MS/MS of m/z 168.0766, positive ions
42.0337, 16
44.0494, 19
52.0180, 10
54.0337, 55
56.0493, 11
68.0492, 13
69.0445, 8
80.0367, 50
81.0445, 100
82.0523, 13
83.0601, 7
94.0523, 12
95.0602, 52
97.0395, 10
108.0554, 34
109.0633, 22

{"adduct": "[M+H]+", "formula": "C7H9N3O2", "precursor_ion": "C7H10N3O2+", "fragments": "109.0633 C5H7N3+; 108.0554 C5H6N3+; 81.0445 C4H5N2+; 80.0367 C4H4N2+; 54.0337 C3H4N+", "neutral_losses": "C2H4O2 (acetic acid) to 108.0554", "rdbe": "5", "groups": "carboxylic acid", "smiles": "C(C(=O)O)N(C)c1cnccn1", "name": "2-[methyl(pyrazin-2-yl)amino]acetic acid", "instrument": "Orbitrap ID-X", "collision_energy": "60% (normalized)"}
